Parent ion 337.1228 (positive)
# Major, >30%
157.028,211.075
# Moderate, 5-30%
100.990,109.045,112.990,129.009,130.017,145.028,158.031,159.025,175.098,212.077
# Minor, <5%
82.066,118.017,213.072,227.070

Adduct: [M+H]+
Formula: C16H18ClFN4O
Groups: alcohol, benzene ring, pyrrolidine, pyrimidine, aryl fluoride, aryl chloride
Smiles: Nc1ncnc(N2CCC(CO)(Cc3ccc(F)cc3)C2)c1Cl
Instrument: Bruker timsTOF Pro 2
Collision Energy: 60 eV
Ccs: 172.7
